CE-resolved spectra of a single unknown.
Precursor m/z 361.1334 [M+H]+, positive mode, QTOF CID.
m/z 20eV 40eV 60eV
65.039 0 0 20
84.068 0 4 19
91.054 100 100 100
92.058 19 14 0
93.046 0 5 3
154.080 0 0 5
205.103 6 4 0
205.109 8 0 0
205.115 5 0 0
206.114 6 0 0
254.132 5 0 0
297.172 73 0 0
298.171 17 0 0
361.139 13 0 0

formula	C17H20N4O3S
smiles	Cc1cnc(C(=O)N2CCN(S(=O)(=O)Cc3ccccc3)CC2)cn1
